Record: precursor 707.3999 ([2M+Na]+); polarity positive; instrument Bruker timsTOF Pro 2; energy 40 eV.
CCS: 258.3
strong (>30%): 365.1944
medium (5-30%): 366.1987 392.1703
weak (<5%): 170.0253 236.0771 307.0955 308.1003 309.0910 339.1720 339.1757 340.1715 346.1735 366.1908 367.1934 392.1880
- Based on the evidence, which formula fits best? C19H26N4O2
- For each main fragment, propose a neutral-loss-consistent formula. 365.1944 C19H26N4NaO2+
- Inferred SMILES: CCOC1CCCN(C(=O)NCCc2ccn(-c3ccccc3)n2)C1
